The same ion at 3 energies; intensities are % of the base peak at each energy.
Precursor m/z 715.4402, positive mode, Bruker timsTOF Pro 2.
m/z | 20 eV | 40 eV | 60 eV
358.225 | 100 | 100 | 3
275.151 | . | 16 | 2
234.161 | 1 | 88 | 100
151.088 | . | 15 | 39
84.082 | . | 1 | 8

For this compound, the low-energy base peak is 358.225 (C19H28N5O2+) and the high-energy base peak is 234.161 (C13H20N3O+).
Adduct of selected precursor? [2M+H]+. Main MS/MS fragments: 358.225 C19H28N5O2+, 234.161 C13H20N3O+, 151.088 C8H11N2O+. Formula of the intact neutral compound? C19H27N5O2. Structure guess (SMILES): o1c(C2CCC2)nnc1C1CCCCN1C(=O)c1cc(C(C)(C)C)n[nH]1. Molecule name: 1-(3-tert-butyl-1H-pyrazole-5-carbonyl)-2-(5-cyclobutyl-1,3,4-oxadiazol-2-yl)piperidine.
